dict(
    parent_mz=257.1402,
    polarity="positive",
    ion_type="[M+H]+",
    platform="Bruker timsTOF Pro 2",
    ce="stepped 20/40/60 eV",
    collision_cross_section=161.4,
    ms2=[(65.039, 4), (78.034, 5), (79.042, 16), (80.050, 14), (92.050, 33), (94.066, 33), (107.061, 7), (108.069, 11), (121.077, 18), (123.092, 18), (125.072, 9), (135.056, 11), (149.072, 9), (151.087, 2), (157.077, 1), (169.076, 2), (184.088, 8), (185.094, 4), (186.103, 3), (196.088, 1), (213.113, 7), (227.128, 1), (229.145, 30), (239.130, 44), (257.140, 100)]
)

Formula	C14H16N4O
Smiles	Cc1ccc(NC(=O)c2ccnc(N(C)C)c2)nc1
